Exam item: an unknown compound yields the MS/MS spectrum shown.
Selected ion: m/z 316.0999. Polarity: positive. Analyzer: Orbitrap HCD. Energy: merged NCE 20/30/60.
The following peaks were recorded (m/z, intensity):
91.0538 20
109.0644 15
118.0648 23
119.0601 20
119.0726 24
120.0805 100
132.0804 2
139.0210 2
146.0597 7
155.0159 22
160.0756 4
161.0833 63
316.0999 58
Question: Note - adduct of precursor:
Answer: [M+H]+
Question: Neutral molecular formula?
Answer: C17H17NO3S
Question: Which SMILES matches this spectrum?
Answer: Cc1ccc(S(=O)(=O)CC(=O)N2CCc3ccccc32)cc1
